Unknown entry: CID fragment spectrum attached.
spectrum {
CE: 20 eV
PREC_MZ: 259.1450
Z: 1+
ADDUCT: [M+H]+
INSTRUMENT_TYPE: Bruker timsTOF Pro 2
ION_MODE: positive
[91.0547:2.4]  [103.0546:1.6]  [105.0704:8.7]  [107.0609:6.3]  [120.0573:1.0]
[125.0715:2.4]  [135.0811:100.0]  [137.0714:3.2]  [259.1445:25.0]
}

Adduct [M+H]+ -> M = 259.1450 - 1.0073 = 258.1377 Da
14 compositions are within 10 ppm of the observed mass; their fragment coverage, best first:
C15H18N2O2 +3.5 ppm, 100%
C8H15FN8O +9.4 ppm, 100%
C12H19FN2O3 -1.0 ppm, 99%
C12H22N2O2S -9.6 ppm, 99%
C6H20FN6O2P +3.0 ppm, 93%
Fragment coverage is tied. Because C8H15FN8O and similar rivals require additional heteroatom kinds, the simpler C15H18N2O2 is chosen (+3.5 ppm; RDBE 8).
Consistent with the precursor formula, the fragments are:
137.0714 C7H9N2O+, loss of C8H10O
135.0811 C9H11O+, loss of C6H8N2O
107.0609 C6H7N2+, loss of C9H12O2
105.0704 C8H9+, loss of C7H10N2O2
Substructure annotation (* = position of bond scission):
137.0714 *CNc1ccc(CO)cn1
135.0811 *Cc1ccc(COC)cc1
105.0704 *Cc1ccc(C*)cc1
In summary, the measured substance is COCc1ccc(CNc2ccc(CO)cn2)cc1, of composition C15H18N2O2.
